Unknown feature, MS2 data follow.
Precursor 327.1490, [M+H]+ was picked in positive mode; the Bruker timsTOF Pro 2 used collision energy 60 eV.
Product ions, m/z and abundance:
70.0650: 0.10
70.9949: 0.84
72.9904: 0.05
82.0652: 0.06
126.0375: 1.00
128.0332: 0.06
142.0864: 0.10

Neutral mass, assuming [M+H]+: 327.1490 - 1.0073 = 326.1417 Da.
Elemental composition C14H22N4O3S (+1.4 ppm, RDBE 6), picked from 44 formulas within 10 ppm.
Explaining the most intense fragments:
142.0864 C7H12NO2+, loss of C7H11N3OS
128.0332 C5H6NO3+, loss of C9H17N3S
126.0375 C6H8NS+, loss of C8H15N3O3
82.0652 C5H8N+, loss of C9H15N3O3S
70.0650 C4H8N+, loss of C10H15N3O3S
Proposed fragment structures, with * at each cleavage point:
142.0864 *C1CCCN(C(=O)OC)C1
126.0375 *Cc1csc(CC)n1
82.0652 *C1CCCN(*)C1
Everything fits CCc1nc(CNC(=O)NC2CCCN(C(=O)OC)C2)cs1, a C14H22N4O3S molecule.
